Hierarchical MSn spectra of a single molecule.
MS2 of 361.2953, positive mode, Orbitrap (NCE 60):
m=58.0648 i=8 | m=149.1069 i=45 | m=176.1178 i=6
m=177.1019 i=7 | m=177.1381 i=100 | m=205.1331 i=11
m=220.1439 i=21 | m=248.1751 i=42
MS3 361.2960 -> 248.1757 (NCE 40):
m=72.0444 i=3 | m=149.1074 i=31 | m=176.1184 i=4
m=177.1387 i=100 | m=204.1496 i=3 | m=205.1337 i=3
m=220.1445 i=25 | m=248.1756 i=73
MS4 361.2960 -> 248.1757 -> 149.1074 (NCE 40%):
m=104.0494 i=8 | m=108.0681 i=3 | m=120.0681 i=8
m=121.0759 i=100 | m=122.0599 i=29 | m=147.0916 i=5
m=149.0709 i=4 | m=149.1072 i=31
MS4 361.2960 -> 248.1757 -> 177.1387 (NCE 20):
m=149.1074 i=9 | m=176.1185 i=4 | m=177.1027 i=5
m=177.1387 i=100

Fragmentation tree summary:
C21H37N4O+ -(C7H15N)-> C14H22N3O+ -(C5H9NO)-> C9H13N2+
C21H37N4O+ -(C7H15N)-> C14H22N3O+ -(C3H5NO)-> C11H17N2+
What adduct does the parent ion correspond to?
[M+H]+
Elemental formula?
C21H36N4O
Structure, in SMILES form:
N(C)(CCNC(=O)CCc1ccnc(N(CC)CC)c1)C1CCCCC1
Proper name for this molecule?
N-{2-[cyclohexyl(methyl)amino]ethyl}-3-[2-(diethylamino)pyridin-4-yl]propanamide
